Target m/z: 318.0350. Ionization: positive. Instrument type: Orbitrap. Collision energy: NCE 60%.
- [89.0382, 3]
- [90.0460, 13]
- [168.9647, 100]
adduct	[M+H]+
formula	C13H12BrN5
precursor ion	C13H13BrN5+
fragments	168.9647 C7H6Br+, 90.0460 C7H6+
smiles	Cn1ncc2c(NCc3cccc(Br)c3)ncnc21
